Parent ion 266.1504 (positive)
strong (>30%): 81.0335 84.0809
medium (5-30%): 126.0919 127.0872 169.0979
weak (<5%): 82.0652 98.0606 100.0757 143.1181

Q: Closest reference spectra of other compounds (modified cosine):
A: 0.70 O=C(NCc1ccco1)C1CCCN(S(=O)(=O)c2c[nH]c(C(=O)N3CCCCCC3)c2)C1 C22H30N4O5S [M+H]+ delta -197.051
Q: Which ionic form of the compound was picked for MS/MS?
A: [M+H]+
Q: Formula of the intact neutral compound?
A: C13H19N3O3
Q: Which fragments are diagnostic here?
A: 84.0809 = tetrahydropyridinium (piperidine type)
Q: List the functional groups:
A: amide; urea; piperidine; furan
Q: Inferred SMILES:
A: CC(=O)NC1CCCN(C(=O)NCc2ccco2)C1
Q: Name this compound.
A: 3-acetamido-N-[(furan-2-yl)methyl]piperidine-1-carboxamide
Q: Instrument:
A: Bruker timsTOF Pro 2
Q: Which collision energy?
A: 40 eV
Q: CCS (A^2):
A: 157.9
